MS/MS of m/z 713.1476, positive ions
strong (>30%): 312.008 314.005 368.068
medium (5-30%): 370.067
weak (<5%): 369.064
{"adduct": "[2M+Na]+", "formula": "C15H20ClNO4S", "instrument": "Bruker timsTOF Pro 2", "collision_energy": "40 eV", "ccs": "254.3"}
